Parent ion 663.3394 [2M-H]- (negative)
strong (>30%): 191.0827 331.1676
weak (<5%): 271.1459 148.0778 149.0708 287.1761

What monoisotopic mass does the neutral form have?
332.1736
Formula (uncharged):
C18H24N2O4
Top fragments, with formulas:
331.1676 C18H23N2O4-; 271.1459 C16H19N2O2-; 191.0827 C10H11N2O2-
How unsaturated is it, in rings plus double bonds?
8
Can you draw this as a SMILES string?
CC(=O)Nc1cccc(C(=O)NC2(CC(=O)O)CCCCC2)c1C
MS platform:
Bruker timsTOF Pro 2
CE:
60 eV
CCS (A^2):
256.8
